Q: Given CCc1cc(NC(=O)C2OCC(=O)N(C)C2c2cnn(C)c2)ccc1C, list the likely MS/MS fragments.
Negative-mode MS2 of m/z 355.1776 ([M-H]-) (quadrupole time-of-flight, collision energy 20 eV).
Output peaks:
    m/z (Th)      rel_int
=========================
     134.098          4.3
     162.067          6.0
     192.103         88.3
     194.093          3.7
     284.140         16.2
     355.177        100.0
Collision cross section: 191.6
